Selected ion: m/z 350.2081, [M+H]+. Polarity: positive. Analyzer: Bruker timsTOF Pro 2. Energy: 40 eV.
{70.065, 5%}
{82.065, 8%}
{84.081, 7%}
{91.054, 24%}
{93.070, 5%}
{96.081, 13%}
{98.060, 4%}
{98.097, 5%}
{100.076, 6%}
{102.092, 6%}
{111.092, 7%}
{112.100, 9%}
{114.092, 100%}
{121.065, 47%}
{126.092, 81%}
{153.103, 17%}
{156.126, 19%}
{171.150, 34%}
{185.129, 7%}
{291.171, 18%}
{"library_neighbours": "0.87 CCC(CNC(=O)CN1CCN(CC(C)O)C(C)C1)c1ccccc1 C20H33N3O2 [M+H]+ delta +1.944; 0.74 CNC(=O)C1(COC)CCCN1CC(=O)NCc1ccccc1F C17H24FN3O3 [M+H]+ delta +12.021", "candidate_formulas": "C18H27N3O4 (+1.9 ppm), C21H26F3N (-2.6 ppm), C16H32FN3S2 (-3.9 ppm), C16H26F3N3O2 (+8.9 ppm); 29 CHNOPSFCl formulas within 10 ppm", "formula": "C18H27N3O4", "precursor_ion": "C18H28N3O4+", "fragments": "126.092 C7H12NO+, 121.065 C8H9O+, 114.092 C6H12NO+", "diagnostic_ions": "91.054 = benzyl/tropylium", "smiles": "CNC(=O)C1(COC)CCCN1CC(=O)NCc1ccccc1OC"}
